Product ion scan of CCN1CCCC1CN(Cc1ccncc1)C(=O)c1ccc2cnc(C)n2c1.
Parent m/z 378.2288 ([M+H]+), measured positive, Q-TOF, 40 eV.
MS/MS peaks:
[112.113]=1.00 C7H14N+ / [159.056]=0.81 C9H7N2O+ / [131.061]=0.55 C8H7N2+ / [84.082]=0.17 C5H10N+ /
[267.124]=0.13 C15H15N4O+ / [98.097]=0.13 C6H12N+ / [161.071]=0.08 C9H9N2O+ / [120.045]=0.06 C7H6NO+
Ion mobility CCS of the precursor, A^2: 196.5
